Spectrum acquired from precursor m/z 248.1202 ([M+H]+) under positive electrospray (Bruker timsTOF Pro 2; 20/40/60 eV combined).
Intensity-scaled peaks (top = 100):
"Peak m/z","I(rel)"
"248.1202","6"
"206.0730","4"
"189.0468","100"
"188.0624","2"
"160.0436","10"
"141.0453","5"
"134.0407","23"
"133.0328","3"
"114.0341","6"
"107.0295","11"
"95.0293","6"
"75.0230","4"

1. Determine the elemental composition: C13H14FN3O
2. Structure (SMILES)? CC(C)NC(=O)c1ccn(-c2ccccc2F)n1
